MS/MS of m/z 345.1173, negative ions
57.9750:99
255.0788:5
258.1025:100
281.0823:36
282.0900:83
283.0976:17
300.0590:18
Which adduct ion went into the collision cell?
[M-H]-
Enter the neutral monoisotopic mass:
346.1252
Molecular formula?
C20H18N4S
For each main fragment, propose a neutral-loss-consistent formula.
300.0590 C18H10N3S-, 258.1025 C17H12N3-, 57.9750 CNS-
Name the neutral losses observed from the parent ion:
C2H7N (dimethylamine or ethylamine) to 300.0590
Give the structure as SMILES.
CCNC(=S)Nc1ccc(-c2nccc3c2[nH]c2ccccc23)cc1
Title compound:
N-[4-(9H-beta-carbolin-1-yl)phenyl]-N'-ethylthiourea
Instrument:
Orbitrap ID-X
CE:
NCE 60
